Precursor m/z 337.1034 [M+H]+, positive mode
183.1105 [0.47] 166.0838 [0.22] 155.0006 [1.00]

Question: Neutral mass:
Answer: 336.0965
Question: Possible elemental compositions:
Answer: C14H22FO4PS (+0.2 ppm), C13H16ClF3N4O (-1.0 ppm), C8H22ClN4O6P (-1.3 ppm), C18H15F3O3 (-3.6 ppm), C8H19ClF2N6O2S (+4.3 ppm); 47 CHNOPSFCl formulas within 5 ppm
Question: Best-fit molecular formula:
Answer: C13H16ClF3N4O
Question: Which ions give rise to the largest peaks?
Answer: 183.1105 C7H14F3N2+; 166.0838 C7H11F3N+; 155.0006 C6H4ClN2O+
Question: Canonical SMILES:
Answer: O=C(NCC1CCN(CC(F)(F)F)C1)Nc1cncc(Cl)c1
Question: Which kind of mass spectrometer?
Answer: Orbitrap ID-X
Question: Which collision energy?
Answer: NCE 30
